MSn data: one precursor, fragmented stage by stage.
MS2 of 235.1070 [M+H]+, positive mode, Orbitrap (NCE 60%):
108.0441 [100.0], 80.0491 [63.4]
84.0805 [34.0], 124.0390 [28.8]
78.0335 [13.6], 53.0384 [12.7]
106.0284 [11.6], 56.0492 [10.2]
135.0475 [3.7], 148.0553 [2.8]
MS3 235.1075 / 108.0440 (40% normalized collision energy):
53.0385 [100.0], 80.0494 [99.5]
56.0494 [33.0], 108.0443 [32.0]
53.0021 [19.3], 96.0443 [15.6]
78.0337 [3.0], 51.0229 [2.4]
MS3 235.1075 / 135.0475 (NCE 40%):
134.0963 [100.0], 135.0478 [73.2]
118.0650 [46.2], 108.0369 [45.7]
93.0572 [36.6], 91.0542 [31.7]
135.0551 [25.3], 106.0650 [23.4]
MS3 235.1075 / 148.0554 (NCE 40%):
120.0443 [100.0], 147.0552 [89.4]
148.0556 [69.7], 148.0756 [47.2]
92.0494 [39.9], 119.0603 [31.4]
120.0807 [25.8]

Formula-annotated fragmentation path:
C12H15N2O3+, minus C6H9NO2 gives C6H6NO+
Q: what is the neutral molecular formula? C12H14N2O3
Can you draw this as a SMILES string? O=C(O)C1CCCCN1C(=O)c1cccnc1
